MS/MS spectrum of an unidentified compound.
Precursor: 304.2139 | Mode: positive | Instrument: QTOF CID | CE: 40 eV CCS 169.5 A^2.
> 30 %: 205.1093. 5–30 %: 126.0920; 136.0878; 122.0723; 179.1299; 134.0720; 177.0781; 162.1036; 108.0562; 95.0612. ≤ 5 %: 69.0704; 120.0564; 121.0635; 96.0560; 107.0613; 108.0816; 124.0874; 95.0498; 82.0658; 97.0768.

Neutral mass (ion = [M+H]+): 304.2139 - 1.0073 = 303.2066 Da.
10 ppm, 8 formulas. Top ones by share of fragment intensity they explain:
C13H26FN5O2 -1.4 ppm, 99%
C16H25N5O +2.4 ppm, 100%
C14H30N3O2P -3.1 ppm, 89%
C15H30ClN3O -3.7 ppm, 75%
C16H33NS2 +3.9 ppm, 46%
Tied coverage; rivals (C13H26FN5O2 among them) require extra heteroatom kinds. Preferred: C16H25N5O, +2.4 ppm, RDBE 7.
Explained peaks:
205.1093 C10H13N4O+, loss of C6H13N
179.1299 C9H15N4+, loss of C7H11NO
177.0781 C8H9N4O+, loss of C8H17N
162.1036 C9H12N3+, loss of C7H14N2O
136.0878 C7H10N3+, loss of C9H16N2O
134.0720 C7H8N3+, loss of C9H18N2O
126.0920 C7H12NO+, loss of C9H14N4
122.0723 C6H8N3+, loss of C10H18N2O
108.0562 C5H6N3+, loss of C11H20N2O
Putative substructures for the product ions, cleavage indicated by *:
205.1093 *C(=O)N1CCCN(c2cccnn2)CC1
179.1299 *N1CCCN(c2cccnn2)CC1
162.1036 *CCCN(CC*)c1cccnn1
126.0920 *C(=O)N(C)C1CCCC1
Taken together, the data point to CN(C(=O)N1CCCN(c2cccnn2)CC1)C1CCCC1 (C16H25N5O).
